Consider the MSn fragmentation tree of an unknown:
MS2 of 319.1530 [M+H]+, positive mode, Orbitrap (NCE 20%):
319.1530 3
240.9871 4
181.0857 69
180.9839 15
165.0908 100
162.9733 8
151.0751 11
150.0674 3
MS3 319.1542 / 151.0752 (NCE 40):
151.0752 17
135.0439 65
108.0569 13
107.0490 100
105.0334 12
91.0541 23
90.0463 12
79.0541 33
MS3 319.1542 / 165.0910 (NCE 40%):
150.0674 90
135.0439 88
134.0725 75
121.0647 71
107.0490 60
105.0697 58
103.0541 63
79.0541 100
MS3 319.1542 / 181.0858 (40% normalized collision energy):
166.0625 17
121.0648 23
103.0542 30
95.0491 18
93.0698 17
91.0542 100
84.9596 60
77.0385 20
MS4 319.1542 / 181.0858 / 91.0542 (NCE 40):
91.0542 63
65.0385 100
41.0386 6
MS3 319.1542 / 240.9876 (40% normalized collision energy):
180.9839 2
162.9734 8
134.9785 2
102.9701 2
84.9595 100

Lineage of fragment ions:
C18H23O5+, minus C9H12O3 gives C9H11O2+
C18H23O5+, minus C8H10O3 gives C10H13O2+
C18H23O5+, minus C8H10O2 gives C10H13O3+, minus C3H6O3 gives C7H7+
Q: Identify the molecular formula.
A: C18H22O5
Q: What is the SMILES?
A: COc1ccc(CCc2cc(OC)c(O)c(OC)c2)cc1OC
Q: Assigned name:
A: Chrysotoxine
